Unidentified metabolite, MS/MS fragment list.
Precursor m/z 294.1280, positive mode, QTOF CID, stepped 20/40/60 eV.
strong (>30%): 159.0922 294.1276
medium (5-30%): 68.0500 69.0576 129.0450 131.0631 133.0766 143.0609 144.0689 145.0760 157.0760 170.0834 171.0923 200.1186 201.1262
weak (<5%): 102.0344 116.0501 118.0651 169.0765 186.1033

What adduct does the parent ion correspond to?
[M+H]+
What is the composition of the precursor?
C14H20N3O2S+
Assign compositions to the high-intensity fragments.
159.0922 C10H11N2+; 145.0760 C9H9N2+; 144.0689 C9H8N2+; 129.0450 C8H5N2+; 69.0576 C4H7N+
Precursor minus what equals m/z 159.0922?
C4H9NO2S
Which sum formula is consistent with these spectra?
C14H19N3O2S
Degrees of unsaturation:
7
Substructures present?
aniline nitrogen, nitrile, sulfonamide, benzene ring
Name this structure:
4-[4-(ethanesulfonyl)-1,4-diazepan-1-yl]benzonitrile
What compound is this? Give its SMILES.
CCS(=O)(=O)N1CCCN(c2ccc(C#N)cc2)CC1
